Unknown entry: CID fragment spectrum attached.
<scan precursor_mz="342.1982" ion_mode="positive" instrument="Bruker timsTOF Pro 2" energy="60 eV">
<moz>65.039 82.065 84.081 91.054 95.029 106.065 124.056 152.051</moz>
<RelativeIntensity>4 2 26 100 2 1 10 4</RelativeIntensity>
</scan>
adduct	[M+H]+
formula	C20H24FN3O
smiles	c1(F)cncc(CCC(=O)N2CCCC(NCc3ccccc3)C2)c1
